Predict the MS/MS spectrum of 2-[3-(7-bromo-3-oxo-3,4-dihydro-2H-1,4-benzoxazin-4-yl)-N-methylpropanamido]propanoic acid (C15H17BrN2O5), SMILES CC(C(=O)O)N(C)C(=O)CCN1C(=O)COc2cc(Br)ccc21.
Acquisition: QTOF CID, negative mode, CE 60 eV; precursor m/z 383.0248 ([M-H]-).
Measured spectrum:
78.9183 100
95.0365 3
110.0617 4
195.9409 12
197.9551 100
225.9496 37
